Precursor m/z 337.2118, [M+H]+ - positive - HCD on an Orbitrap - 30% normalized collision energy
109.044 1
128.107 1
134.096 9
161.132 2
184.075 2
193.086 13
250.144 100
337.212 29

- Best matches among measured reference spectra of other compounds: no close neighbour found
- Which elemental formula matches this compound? C18H28N2O4
- Functional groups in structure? amide; tertiary amine; benzene ring; morpholine
- SMILES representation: CCOc1cc(OCC)cc(C(=O)NCCCN2CCOCC2)c1
